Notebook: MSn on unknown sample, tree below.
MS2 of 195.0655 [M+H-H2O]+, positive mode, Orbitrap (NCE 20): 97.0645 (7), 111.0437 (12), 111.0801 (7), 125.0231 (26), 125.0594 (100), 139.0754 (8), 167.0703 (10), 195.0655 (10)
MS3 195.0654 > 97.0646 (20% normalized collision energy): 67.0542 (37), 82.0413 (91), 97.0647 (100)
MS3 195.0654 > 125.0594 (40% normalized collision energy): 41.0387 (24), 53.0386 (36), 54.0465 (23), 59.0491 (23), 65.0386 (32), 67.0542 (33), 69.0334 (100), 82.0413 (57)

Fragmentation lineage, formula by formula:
C10H11O4+ -(C4H2O3)-> C6H9O+
C10H11O4+ -(C3H2O2)-> C7H9O2+
Molecular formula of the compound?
C10H12O5
Best-matching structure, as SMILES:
COc1cc(C(C)CC(=O)O)oc(=O)c1
